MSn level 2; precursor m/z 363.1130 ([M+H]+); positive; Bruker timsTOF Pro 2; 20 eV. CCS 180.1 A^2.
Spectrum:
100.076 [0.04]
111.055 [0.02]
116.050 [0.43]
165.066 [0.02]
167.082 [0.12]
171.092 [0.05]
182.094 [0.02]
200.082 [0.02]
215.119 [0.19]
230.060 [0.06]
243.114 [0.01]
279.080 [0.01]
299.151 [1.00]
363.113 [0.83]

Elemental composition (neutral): C16H18N4O4S. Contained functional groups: nitrile; sulfonamide; benzene ring. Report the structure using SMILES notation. c1(C#N)cccc(CS(=O)(=O)NCC2CCC(c3nc(C)no3)O2)c1. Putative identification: 1-(3-cyanophenyl)-N-{[(2R,5S)-5-(3-methyl-1,2,4-oxadiazol-5-yl)oxolan-2-yl]methyl}methanesulfonamide.
